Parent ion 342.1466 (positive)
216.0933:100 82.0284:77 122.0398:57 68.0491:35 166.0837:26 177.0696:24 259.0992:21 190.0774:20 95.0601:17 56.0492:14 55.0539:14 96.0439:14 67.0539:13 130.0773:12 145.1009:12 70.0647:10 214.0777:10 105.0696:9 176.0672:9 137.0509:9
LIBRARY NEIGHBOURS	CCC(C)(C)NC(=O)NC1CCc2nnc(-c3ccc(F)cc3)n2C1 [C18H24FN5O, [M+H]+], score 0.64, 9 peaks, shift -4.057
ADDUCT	[M+H]+
FORMULA	C16H16FN7O
FRAGMENTS	216.0933 C12H11FN3+; 82.0284 C4H4NO+; 68.0491 C4H6N+
RDBE	12
SMILES	Cn1nncc1C(=O)NC1CCc2nnc(-c3ccc(F)cc3)n2C1
INSTRUMENT	Orbitrap ID-X
COLLISION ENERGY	NCE 60%
